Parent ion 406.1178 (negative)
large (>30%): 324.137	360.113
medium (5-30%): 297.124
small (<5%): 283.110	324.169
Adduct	[M+HCOO]-
Candidate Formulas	C18H20ClN3O3 (+0.8 ppm), C12H21ClN7O2P (+3.6 ppm), C10H21F2N5O5S (-9.8 ppm); 88 CHNOPSFCl formulas within 10 ppm
Formula	C18H20ClN3O3
Fragments	360.113 C18H19ClN3O3-; 324.137 C18H18N3O3-; 297.124 C17H17N2O3-
Groups	amide, lactam, benzene ring, aryl chloride
Smiles	Cc1noc(Cl)c1CC(=O)NCc1ccc(CN2CCCC2=O)cc1
Instrument	Bruker timsTOF Pro 2
Collision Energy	20 eV
Ccs	268.3
